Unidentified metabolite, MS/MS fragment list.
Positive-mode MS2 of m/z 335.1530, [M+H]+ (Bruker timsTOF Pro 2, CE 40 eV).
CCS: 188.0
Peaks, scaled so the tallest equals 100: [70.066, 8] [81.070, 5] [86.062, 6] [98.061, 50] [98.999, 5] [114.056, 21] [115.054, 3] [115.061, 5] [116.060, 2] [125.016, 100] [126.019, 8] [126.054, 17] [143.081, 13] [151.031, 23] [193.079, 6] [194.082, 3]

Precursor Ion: C18H24ClN2O2+
Diagnostic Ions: 125.016 = chlorobenzyl
Formula: C18H23ClN2O2
Rdbe: 8
Groups: amide, lactam, benzene ring, aryl chloride
Smiles: O=C1CCC(C(=O)NC2CCCC(c3cccc(Cl)c3)C2)CN1
